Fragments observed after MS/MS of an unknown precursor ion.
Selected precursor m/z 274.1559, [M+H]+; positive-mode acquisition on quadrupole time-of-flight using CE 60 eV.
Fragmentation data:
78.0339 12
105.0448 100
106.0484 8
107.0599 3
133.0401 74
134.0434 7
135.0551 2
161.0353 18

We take [M+H]+, so the intact neutral weighs 274.1559 - 1.0073 = 273.1486 Da.
14 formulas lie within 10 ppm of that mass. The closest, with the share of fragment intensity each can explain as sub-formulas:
C8H19N9S +0.8 ppm, 60%
C15H19N3O2 +3.3 ppm, 93%
C8H16FN9O +8.9 ppm, 52%
C10H17F2N7 -10.0 ppm, 52%
Looks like C15H19N3O2 is the answer: fragments fit, +3.3 ppm, RDBE 8.
Main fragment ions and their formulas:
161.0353 C8H5N2O2+, loss of C7H15N
133.0401 C7H5N2O+, loss of C8H15NO
105.0448 C6H5N2+, loss of C9H15NO2
78.0339 C5H4N+, loss of C10H16N2O2
Substructures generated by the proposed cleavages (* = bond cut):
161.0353 *C(=O)c1ccc2[nH]c(=O)[nH]c2c1
133.0401 *c1ccc2[nH]c(=O)[nH]c2c1
The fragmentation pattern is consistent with O=C(c1ccc2[nH]c(=O)[nH]c2c1)N1CCCCCCC1, formula C15H19N3O2.
